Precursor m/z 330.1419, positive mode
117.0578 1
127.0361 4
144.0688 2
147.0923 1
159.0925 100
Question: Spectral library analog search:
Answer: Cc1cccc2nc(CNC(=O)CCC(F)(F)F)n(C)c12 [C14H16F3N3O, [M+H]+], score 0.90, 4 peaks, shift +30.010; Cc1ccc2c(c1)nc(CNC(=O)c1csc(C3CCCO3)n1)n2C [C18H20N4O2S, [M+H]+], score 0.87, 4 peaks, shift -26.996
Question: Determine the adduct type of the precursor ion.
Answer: [M+H]+
Question: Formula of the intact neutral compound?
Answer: C18H17F2N3O
Question: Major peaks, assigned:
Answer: 127.0361 C7H5F2+
Question: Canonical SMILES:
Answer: Cc1cccc2nc(CNC(=O)Cc3c(F)cccc3F)n(C)c12
Question: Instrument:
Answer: Bruker timsTOF Pro 2
Question: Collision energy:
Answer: 40 eV
Question: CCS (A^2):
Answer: 176.2
